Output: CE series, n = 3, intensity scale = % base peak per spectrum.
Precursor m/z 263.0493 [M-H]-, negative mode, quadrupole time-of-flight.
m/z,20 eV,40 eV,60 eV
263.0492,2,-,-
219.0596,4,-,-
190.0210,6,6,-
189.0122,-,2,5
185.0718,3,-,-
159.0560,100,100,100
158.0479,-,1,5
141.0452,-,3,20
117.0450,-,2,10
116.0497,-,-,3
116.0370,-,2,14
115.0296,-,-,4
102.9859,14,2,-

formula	C12H12N2O3S
name	2-{[(4-oxo-3,4-dihydroquinazolin-2-yl)methyl]sulfanyl}propanoic acid
smiles	CC(SCc1nc2ccccc2c(=O)[nH]1)C(=O)O
